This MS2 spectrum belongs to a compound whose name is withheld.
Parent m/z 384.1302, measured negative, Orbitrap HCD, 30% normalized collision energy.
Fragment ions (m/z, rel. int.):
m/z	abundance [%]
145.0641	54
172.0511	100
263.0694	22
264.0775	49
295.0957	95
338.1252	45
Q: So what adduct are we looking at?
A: [M+HCOO]-
Q: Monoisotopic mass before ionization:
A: 339.1331
Q: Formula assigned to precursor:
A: C18H18N5O5-
Q: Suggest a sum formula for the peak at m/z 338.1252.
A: C17H16N5O3-
Q: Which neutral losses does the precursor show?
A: CH2O2 (formic acid from the adduct) to 338.1252
Q: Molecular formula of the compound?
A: C17H17N5O3
Q: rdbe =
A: 12
Q: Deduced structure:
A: COc1cccc(C(=O)Nc2ccc(C)c(-n3cnnn3)c2)c1OC
